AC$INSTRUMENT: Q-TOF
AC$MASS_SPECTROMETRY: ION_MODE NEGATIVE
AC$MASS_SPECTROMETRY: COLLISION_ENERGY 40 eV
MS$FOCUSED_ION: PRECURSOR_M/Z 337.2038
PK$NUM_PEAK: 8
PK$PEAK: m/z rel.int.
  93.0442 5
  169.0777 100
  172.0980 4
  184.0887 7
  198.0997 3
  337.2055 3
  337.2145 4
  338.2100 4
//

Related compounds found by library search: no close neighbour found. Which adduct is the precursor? [M-H]-. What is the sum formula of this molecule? C20H26N4O. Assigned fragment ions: 184.0887 C11H10N3-, 169.0777 C11H9N2-, 93.0442 C5H5N2-. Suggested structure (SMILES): Cc1ccnc(-c2ccc(NCC(=O)NC3CCC(C)CC3)cc2)n1. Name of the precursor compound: N-(4-methylcyclohexyl)-2-{[4-(4-methylpyrimidin-2-yl)phenyl]amino}acetamide.
